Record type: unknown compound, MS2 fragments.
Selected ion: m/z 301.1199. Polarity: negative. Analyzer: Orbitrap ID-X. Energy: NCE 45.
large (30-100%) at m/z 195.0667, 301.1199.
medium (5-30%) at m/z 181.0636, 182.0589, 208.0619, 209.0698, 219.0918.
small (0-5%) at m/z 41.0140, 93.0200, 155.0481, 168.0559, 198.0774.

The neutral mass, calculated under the [M-H]- assumption, is 301.1199 + 1.0073 = 302.1272 Da.
Formula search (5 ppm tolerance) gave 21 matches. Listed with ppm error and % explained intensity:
C11H21F3N2O2S -1.3 ppm, 14%
C13H19FN2O5 -2.1 ppm, 83%
C9H15F5N6 -2.2 ppm, 97%
C17H14N6 -2.7 ppm, 100%
Going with C17H14N6 here - most fragments fit it, -2.7 ppm off, RDBE 14.
The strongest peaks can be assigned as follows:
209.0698 C11H7N5-, loss of C6H6N
208.0619 C11H6N5-, loss of C6H7N
195.0667 C11H7N4-, loss of C6H6N2
Pieces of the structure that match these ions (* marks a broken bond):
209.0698 *Nc1cc(-c2ccccc2)nc2ncnn12
208.0619 *Nc1cc(-c2ccccc2)nc2ncnn12
195.0667 *c1cc(-c2ccccc2)nc2ncnn12
Confirmed: c1ccc(-c2cc(NCc3cccnc3)n3ncnc3n2)cc1 (C17H14N6).
